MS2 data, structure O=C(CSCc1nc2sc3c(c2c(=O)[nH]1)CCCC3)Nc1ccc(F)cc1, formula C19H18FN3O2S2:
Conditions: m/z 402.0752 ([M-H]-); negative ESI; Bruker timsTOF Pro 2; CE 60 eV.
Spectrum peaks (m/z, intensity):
major [over 30%]: [150.0385 [C8H8NS-]]
moderate [5 to 30%]: [149.0289	176.0414 [C9H8N2S-]	162.0018 [C8H4NOS-]	154.0141 [C7H5FNS-]	122.0073]
minor [up to 5%]: [106.0658 [C7H8N-]	86.9903 [C3H3OS-]]
